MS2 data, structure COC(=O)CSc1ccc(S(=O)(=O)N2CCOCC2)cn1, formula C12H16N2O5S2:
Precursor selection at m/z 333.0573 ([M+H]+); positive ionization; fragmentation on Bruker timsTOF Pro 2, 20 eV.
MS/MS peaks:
333.0580 100 C12H17N2O5S2+
301.0315 48 C11H13N2O4S2+
215.9790 42 C7H6NO3S2+
273.0365 10 C10H13N2O3S2+
303.0308 5
217.9740 5
168.0126 5 C7H6NO2S+
248.0041 4 C8H10NO4S2+
124.0226 2 C6H6NS+
